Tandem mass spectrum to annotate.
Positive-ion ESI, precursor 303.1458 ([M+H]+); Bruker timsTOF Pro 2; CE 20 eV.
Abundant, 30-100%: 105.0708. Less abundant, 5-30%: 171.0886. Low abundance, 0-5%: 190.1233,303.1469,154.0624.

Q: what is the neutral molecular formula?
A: C15H18N4O3
Q: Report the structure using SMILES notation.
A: C(N)(=O)c1nc(C(C)(C)NC(=O)C(C)c2ccccc2)no1
